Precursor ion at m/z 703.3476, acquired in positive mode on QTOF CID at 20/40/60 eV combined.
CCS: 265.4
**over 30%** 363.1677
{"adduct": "[2M+Na]+", "formula": "C20H24N2O3", "fragments": "363.1677 C20H24N2NaO3+"}
